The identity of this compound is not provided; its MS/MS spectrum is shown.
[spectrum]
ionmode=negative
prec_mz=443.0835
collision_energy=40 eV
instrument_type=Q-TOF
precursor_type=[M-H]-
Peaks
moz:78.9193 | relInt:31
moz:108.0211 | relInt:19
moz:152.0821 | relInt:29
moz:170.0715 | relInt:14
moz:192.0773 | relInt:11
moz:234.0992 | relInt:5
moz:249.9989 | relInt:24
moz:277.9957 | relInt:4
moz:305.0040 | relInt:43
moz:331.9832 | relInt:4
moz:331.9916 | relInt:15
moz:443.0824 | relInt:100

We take [M-H]-, so the intact neutral weighs 443.0835 + 1.0073 = 444.0908 Da.
Elemental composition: C19H21BrN6O2, -0.4 ppm, RDBE 12.
Breaking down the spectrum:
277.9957 C11H9BrN3O-, loss of C8H11N3O
249.9989 C10H9BrN3-, loss of C9H11N3O2
192.0773 C9H10N3O2-, loss of C10H10BrN3
170.0715 C10H8N3-, loss of C9H12BrN3O2
152.0821 C7H10N3O-, loss of C12H10BrN3O
108.0211 C4H2N3O-, loss of C15H18BrN3O
78.9193 Br-, loss of C19H20N6O2; bromide
Annotation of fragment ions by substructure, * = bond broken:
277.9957 *C(=O)Nc1ccnn1Cc1cccc(Br)c1
249.9989 *Nc1ccnn1Cc1cccc(Br)c1
192.0773 *C(=O)Cn1nc2n(c1=O)CCCCC2
170.0715 *Nc1ccnn1Cc1cccc(*)c1
Note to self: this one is O=C(Cn1nc2n(c1=O)CCCCC2)Nc1ccnn1Cc1cccc(Br)c1, C19H21BrN6O2.
